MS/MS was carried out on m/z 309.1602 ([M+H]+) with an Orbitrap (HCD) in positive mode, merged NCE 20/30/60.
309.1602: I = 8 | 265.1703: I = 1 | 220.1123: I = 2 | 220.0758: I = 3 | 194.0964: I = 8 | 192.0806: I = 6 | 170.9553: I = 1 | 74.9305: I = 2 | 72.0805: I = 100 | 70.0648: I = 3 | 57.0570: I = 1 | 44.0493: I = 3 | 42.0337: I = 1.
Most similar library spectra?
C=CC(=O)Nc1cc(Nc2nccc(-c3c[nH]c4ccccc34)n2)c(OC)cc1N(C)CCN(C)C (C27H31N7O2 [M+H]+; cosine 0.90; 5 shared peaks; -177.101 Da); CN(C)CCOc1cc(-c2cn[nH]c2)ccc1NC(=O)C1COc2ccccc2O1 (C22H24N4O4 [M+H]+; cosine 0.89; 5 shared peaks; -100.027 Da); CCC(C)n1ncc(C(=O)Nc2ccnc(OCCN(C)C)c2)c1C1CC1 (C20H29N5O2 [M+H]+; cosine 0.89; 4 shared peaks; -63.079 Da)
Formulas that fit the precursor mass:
C10H22FN6O2P (+1.1 ppm), C19H20N2O2 (+1.4 ppm), C14H23F3N2S (-1.6 ppm), C11H21F5N2O2 (+2.0 ppm), C9H21FN8OS (-4.5 ppm); 15 CHNOPSFCl formulas within 5 ppm
Provide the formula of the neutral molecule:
C19H20N2O2
Compound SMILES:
C(COC(=O)C1c2ccccc2C=Cc2ncccc21)N(C)C
